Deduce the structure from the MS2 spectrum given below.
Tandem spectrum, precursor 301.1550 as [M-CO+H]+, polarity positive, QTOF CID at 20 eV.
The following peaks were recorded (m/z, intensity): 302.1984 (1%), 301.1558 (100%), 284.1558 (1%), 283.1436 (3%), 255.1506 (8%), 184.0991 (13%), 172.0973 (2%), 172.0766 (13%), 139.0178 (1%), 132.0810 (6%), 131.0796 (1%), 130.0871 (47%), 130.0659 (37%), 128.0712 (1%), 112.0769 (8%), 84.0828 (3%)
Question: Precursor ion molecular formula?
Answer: C17H21N2O3+
Question: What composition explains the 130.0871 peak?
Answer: C6H12NO2+
Question: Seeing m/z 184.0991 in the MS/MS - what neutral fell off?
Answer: C8H7N
Question: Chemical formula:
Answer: C18H20N2O4
Question: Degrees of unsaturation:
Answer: 10
Question: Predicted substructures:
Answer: carboxylic acid; amide; benzene ring; piperidine
Question: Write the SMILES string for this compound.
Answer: O=C(CCc1ncc(-c2ccccc2)o1)N1CCCC(C(=O)O)C1
